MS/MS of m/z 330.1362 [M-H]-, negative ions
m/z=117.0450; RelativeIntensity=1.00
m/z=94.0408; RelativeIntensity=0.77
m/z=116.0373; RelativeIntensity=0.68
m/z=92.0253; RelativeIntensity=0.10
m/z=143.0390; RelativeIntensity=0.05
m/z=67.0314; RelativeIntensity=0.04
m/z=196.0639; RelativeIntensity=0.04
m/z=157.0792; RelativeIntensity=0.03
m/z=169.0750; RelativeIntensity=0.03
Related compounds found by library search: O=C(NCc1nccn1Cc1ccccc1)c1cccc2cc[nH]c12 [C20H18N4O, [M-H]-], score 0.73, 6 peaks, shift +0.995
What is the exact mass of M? 331.1433
What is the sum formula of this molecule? C19H17N5O
Structural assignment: O=C(NCc1nccn1Cc1ccccc1)c1cccc2cn[nH]c12
Instrument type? Bruker timsTOF Pro 2
Which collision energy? 60 eV
CCS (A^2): 176.4
